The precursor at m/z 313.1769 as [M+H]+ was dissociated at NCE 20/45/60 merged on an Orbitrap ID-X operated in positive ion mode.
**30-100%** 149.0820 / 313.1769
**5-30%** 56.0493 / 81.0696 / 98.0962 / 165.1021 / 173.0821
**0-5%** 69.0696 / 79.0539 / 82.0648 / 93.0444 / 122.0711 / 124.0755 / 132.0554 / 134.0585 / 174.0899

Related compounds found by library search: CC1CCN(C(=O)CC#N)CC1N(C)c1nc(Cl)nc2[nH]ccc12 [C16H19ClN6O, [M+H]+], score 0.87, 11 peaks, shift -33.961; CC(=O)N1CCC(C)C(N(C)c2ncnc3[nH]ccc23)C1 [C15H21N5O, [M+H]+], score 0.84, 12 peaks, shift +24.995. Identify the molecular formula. C16H20N6O. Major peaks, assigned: 173.0821 C9H9N4+; 149.0820 C7H9N4+; 98.0962 C6H12N+. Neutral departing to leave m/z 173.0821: C7H12N2O. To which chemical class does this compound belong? Piperidines / N-acylpiperidines. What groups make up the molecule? amide; nitrile; piperidine; pyrimidine. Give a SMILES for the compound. CC1CCN(C(=O)CC#N)CC1N(C)c1ncnc2[nH]ccc12. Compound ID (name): Tofacitinib.
